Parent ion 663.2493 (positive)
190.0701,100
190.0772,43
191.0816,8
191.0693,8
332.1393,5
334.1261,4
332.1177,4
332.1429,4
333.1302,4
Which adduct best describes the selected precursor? [2M+H]+
What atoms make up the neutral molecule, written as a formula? C14H17N7OS
Compound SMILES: Cc1nc(CN(C)C(=O)CN(C)c2ncnc3nc[nH]c23)cs1
MS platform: Bruker timsTOF Pro 2
CE: 40 eV
